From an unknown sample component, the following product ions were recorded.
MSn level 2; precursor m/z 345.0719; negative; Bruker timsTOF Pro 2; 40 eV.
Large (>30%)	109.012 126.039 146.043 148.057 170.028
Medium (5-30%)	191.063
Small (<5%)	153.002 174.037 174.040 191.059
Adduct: [M-H]-
Formula: C17H15FN2O3S
Smiles: O=C(O)CC(NC(=O)Cc1c[nH]c2ccc(F)cc12)c1cccs1
